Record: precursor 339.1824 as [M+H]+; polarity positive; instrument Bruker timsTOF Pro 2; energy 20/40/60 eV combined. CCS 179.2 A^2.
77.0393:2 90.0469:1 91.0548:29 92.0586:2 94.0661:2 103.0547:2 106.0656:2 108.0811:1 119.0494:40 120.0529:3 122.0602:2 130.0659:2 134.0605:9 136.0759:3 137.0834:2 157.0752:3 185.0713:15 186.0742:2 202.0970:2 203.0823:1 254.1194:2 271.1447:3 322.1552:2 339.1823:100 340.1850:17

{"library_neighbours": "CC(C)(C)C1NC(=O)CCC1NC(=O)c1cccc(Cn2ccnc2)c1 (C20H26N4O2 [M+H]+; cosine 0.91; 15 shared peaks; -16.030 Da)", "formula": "C19H22N4O2", "smiles": "O=C1CCC(NC(=O)c2cccc(Cn3ccnc3)c2)C(C2CC2)N1"}
